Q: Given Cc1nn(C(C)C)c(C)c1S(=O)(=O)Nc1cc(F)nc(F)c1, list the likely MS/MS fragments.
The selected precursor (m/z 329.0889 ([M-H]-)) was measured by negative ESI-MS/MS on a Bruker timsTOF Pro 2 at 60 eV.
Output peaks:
large [>30%]: 127.011 / 128.019 / 129.026
medium [5-30%]: 88.006 / 89.014 / 95.061 / 108.012
small [<5%]: 94.053 / 114.015
